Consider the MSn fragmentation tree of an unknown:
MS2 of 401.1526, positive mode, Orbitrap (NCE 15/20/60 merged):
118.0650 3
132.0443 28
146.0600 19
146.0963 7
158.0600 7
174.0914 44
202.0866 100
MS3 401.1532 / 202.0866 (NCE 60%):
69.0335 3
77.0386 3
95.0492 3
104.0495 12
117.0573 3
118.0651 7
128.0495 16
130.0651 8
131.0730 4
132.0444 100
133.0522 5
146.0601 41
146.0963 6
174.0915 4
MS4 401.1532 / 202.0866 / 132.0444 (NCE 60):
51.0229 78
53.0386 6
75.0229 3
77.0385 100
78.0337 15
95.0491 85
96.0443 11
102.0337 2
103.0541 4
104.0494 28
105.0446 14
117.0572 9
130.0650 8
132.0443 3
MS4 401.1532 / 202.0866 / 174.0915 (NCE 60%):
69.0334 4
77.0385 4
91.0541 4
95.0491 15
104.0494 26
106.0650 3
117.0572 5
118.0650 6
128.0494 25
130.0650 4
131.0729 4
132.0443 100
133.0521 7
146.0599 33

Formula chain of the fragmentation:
C21H25N2O4S+, minus C9H13NO2S gives C12H12NO2+, minus C4H6O gives C8H6NO+
C21H25N2O4S+, minus C9H13NO2S gives C12H12NO2+, minus CO gives C11H12NO+
Question: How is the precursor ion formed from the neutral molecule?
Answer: [M+H]+
Question: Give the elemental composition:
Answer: C21H24N2O4S
Question: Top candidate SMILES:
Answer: CC(C)c1cccc(S(=O)(=O)NC(=O)CCC2Cc3ccccc3NC2=O)c1
